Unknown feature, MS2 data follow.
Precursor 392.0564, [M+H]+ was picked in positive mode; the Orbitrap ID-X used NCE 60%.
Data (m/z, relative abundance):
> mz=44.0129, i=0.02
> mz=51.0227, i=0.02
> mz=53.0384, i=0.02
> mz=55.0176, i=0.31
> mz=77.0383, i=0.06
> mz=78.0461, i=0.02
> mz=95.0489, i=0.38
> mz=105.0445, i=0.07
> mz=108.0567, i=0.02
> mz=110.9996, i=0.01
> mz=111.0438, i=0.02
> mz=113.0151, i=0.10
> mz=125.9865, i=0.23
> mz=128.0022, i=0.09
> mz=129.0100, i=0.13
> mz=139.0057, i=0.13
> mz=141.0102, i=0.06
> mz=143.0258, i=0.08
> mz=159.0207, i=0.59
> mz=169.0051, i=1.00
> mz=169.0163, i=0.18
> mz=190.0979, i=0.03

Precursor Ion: C18H16Cl2N3O3+
Diagnostic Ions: 77.0383 = phenyl
Formula: C18H15Cl2N3O3
Smiles: COc1cc(C(=O)NCCc2nc(-c3cccc(Cl)c3)no2)ccc1Cl
